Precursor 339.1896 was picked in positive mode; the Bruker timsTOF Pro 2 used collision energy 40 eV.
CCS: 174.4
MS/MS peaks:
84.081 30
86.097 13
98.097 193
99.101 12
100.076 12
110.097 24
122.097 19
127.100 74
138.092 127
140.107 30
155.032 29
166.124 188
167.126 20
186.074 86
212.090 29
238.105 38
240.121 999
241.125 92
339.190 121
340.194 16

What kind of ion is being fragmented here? [M+H]+
From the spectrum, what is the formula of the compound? C15H25F3N2O3
Compound: 1'-[2-hydroxy-3-(2,2,2-trifluoroethoxy)propyl]-[1,4'-bipiperidin]-2-one
Give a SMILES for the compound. C1CCN(C2CCN(CC(O)COCC(F)(F)F)CC2)C(=O)C1
